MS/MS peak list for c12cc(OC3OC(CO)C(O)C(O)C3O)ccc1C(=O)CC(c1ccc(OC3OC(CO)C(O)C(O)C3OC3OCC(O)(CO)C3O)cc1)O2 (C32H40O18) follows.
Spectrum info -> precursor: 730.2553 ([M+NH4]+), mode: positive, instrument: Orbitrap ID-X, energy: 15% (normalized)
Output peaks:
S >30%: 257.0811,419.1346
